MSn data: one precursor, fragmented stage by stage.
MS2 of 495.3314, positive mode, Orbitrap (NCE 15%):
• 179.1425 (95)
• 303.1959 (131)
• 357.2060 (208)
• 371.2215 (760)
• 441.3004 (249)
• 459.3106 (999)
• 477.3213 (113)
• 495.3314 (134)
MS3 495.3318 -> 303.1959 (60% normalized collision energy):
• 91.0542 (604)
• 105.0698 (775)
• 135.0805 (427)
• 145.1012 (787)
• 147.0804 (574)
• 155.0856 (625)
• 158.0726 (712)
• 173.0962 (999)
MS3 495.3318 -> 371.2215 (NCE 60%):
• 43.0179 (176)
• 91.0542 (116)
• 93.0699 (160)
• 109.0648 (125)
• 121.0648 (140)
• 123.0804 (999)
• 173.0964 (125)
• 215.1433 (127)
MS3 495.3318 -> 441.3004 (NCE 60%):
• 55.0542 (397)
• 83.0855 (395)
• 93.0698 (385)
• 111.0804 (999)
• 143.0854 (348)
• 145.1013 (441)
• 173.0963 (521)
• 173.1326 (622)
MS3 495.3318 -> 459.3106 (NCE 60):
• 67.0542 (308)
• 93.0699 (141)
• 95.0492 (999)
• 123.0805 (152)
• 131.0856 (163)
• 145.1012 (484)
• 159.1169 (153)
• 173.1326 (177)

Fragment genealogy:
C28H47O7+ -(C9H20O4)-> C19H27O3+
C28H47O7+ -(C5H16O3)-> C23H31O4+
C28H47O7+ -(H6O3)-> C28H41O4+
C28H47O7+ -(H4O2)-> C28H43O5+
{"adduct": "[M+H]+", "formula": "C28H46O7", "class": "Lipids and lipid-like molecules > Steroids and steroid derivatives > Bile acids, alcohols and derivatives", "np_class": "Terpenoids > Steroids > Ecdysteroids", "smiles": "CC(CC(O)C(C)(O)C1CCC2(O)C3=CC(=O)C4CC(O)C(O)CC4(C)C3CCC12C)C(C)(C)O", "name": "Makisteron-A", "reported_from": "Taxus cuspidata, Rhaponticum carthamoides, among others"}
